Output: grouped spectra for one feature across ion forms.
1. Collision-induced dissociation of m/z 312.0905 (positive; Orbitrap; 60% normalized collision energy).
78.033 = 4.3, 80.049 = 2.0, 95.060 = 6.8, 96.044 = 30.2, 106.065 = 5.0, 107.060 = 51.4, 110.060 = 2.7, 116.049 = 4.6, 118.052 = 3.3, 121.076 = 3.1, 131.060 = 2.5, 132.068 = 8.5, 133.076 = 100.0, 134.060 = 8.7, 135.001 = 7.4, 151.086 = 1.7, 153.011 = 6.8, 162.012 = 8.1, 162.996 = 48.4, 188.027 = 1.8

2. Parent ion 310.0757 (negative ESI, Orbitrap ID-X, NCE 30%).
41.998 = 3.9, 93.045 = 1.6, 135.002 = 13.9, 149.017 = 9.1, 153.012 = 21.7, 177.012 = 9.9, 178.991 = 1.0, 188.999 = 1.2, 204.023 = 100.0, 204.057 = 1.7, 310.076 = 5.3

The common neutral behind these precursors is 311.0832 from 312.0905 as [M+H]+; 311.0830 from 310.0757 as [M-H]-.
Question: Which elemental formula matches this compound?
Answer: C15H13N5OS
Question: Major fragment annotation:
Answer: from the [M+H]+ precursor, 162.996 C7H3N2OS+, 162.012 C7H4N3S+, 133.076 C8H9N2+, 132.068 C8H8N2+, 107.060 C6H7N2+
Question: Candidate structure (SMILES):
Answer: O=C(NC1CN(c2ccccn2)C1)c1ccc2nsnc2c1
